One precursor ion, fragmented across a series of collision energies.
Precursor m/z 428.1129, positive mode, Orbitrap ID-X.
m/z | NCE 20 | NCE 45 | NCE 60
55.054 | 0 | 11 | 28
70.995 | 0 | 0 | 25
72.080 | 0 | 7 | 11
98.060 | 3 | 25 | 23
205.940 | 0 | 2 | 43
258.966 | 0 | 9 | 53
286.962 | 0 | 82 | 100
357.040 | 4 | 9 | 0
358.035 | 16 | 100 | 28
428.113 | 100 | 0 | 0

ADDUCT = [M+H]+
FORMULA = C18H25N3O3S3
SMILES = CCC(C)(C)NS(=O)(=O)c1cc(-c2nc(C)c(C(=O)N3CCCC3)s2)cs1
NAME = 4-[4-METHYL-5-(PYRROLIDINE-1-CARBONYL)-1,3-THIAZOL-2-YL]-N-(2-METHYLBUTAN-2-YL)THIOPHENE-2-SULFONAMIDE
